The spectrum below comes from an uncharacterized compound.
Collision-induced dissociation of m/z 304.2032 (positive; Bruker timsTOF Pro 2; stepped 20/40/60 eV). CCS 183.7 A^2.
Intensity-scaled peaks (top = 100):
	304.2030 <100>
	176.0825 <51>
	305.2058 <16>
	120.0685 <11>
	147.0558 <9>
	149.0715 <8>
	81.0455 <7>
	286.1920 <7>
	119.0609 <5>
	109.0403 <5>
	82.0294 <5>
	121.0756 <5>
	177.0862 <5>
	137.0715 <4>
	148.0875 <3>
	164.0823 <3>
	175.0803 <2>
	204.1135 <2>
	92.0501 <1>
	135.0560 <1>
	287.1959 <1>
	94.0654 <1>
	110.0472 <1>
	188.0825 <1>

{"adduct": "[M+H]+", "formula": "C17H25N3O2", "smiles": "CC(C)(CNC(=O)c1cnc(C2CC2)nc1)C1(O)CCCC1"}
